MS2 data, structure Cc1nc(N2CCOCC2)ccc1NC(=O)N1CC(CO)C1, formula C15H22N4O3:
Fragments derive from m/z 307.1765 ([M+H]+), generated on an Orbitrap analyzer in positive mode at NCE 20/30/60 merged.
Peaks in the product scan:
strong (>30%): 220.108 [C11H14N3O2+] 176.082 [C9H10N3O+] 307.176 [C15H23N4O3+]
medium (5-30%): 151.050 88.076 [C4H10NO+] 105.045 [C6H5N2+]
weak (<5%): 174.066 [C9H8N3O+] 148.087 [C8H10N3+]
